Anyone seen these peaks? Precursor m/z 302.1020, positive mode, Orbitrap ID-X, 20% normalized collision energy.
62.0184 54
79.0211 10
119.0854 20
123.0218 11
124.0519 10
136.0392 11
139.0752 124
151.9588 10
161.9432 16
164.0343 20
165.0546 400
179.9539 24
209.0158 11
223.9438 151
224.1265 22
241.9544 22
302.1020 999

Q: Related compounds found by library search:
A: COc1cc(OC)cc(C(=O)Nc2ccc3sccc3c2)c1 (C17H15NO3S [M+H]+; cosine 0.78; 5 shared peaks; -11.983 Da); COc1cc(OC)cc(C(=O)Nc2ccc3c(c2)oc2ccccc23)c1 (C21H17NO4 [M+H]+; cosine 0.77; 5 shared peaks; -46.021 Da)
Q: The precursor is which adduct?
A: [M+H]+
Q: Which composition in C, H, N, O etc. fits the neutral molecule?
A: C16H15NO5
Q: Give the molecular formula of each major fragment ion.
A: 165.0546 C9H9O3+, 139.0752 C8H11O2+
Q: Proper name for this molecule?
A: N-(1,3-benzodioxol-5-yl)-3,5-dimethoxybenzamide
Q: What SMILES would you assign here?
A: COc1cc(OC)cc(C(=O)Nc2ccc3c(c2)OCO3)c1
